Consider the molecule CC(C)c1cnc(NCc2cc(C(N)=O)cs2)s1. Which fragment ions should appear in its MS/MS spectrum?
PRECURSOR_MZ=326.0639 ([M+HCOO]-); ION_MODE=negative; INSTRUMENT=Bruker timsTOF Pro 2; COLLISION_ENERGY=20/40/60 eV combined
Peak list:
big peaks, > 30 %: 280.059 [C12H14N3OS2-] 140.042 [C6H8N2S-]. mid-size peaks, 5–30 %: 125.018 [C5H5N2S-] 126.002 [C5H4NOS-].
Ion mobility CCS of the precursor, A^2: 177.6
